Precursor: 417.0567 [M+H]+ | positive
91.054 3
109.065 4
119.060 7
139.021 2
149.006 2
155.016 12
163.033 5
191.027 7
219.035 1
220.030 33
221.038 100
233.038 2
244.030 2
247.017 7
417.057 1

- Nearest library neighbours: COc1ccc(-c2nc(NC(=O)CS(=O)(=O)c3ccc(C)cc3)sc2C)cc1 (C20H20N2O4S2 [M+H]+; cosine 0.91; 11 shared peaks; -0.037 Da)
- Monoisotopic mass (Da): 416.0501
- Which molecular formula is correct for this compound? C19H16N2O5S2
- Annotation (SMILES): Cc1ccc(S(=O)(=O)CC(=O)Nc2nc(-c3ccc4c(c3)OCO4)cs2)cc1
- Which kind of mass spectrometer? Orbitrap ID-X
- Energy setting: NCE 45
